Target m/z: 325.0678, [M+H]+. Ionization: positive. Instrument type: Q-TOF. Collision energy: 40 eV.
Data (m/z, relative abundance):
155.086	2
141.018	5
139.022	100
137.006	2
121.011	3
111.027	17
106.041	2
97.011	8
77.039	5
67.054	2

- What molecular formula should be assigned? C14H16N2O3S2
- Substructures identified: ester; amide; thiophene; thiazole
- Structure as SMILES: CCOC(=O)c1csc(CNC(=O)c2sccc2CC)n1
